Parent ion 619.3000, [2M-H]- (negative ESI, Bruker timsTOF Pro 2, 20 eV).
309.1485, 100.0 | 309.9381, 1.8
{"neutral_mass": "310.1542", "formula": "C16H18N6O"}
